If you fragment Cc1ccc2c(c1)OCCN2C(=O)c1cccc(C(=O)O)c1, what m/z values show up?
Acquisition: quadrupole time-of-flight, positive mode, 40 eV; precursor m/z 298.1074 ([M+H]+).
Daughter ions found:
m/z: 93.0338, 121.0293, 139.0401, 149.0241
I(rel): 4.1, 50.9, 3.0, 100.0
